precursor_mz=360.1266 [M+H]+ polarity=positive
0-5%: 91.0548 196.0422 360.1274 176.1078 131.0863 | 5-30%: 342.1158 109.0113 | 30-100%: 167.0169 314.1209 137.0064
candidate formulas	C11H23ClFN5O3S (-0.3 ppm), C19H21NO4S (+0.5 ppm), C15H21NO9 (-6.4 ppm), C13H19FN5O4P (+9.6 ppm); 84 CHNOPSFCl formulas within 10 ppm
formula	C19H21NO4S
fragments	314.1209 C18H20NO2S+, 167.0169 C8H7O2S+, 137.0064 C7H5OS+
neutral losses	CH2O2 (formic acid (or H2O + CO)) to 314.1209
smiles	CCC(CNC(=O)c1cc2c(s1)CCOC2)(C(=O)O)c1ccccc1
instrument	Bruker timsTOF Pro 2
collision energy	20/40/60 eV combined
ccs	183.8
